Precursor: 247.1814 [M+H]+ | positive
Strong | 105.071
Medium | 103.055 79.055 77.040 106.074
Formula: C15H22N2O
Fragments: 105.071 C8H9+, 103.055 C8H7+, 79.055 C6H7+, 77.040 C6H5+
Smiles: CNC(=O)N(CC1CCC1)C(C)c1ccccc1
Instrument: Bruker timsTOF Pro 2
Collision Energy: 40 eV
